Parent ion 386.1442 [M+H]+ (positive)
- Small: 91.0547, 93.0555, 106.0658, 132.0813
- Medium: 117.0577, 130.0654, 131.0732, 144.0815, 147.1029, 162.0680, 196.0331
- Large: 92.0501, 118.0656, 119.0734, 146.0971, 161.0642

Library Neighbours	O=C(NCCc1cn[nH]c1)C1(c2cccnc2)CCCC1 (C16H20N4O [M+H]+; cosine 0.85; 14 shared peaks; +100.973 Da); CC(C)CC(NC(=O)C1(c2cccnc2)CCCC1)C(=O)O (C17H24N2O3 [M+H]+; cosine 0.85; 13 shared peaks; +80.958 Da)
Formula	C21H21ClFN3O
Fragments	196.0331 C10H8ClFN+, 161.0642 C10H8FN+, 119.0734 C8H9N+, 118.0656 C8H8N+, 117.0577 C8H7N+
Diagnostic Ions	130.0654 = indolylmethyl (quinolinium)
Groups	amide; benzene ring; pyridine; indole; aryl fluoride; aryl chloride
Smiles	O=C(NCCc1c[nH]c2cc(F)c(Cl)cc12)C1(c2cccnc2)CCCC1
Name	N-[2-(5-chloro-6-fluoro-1H-indol-3-yl)ethyl]-1-(pyridin-3-yl)cyclopentane-1-carboxamide
Instrument	Bruker timsTOF Pro 2
Collision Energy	60 eV
Ccs	181.4
